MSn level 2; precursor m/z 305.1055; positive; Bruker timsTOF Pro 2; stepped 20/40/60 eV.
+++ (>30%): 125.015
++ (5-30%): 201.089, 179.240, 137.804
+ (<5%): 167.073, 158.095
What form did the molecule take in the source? [M+H]+
Formulas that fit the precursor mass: C11H14F2N4O4 (-0.3 ppm), C16H17ClN2O2 (+1.2 ppm), C10H18F2O8 (+4.1 ppm), C10H19ClF2N2O4 (-6.3 ppm), C9H11F3N8O (-8.4 ppm); 55 CHNOPSFCl formulas within 10 ppm
Give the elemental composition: C16H17ClN2O2
Major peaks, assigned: 167.073 C12H9N+; 125.015 C7H6Cl+
Indicative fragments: 125.015 = chlorobenzyl
Please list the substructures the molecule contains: amide; benzene ring; aryl chloride
Structure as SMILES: Cc1ocnc1C(=O)NC1(c2cccc(Cl)c2)CCCC1
What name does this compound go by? N-[1-(3-chlorophenyl)cyclopentyl]-5-methyl-1,3-oxazole-4-carboxamide
